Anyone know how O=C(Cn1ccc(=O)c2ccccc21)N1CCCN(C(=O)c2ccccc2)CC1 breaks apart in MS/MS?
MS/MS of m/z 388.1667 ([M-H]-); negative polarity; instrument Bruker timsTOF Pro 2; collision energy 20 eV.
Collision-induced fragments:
Strong [30-100%]: 388.1665 [C23H22N3O3-], 184.0398 [C11H6NO2-], 262.0875
Medium [5-30%]: 203.1159
Weak [0-5%]: 120.0437 [C7H6NO-], 184.0867, 144.0475 [C9H6NO-], 156.0456 [C10H6NO-]
CCS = 196.1
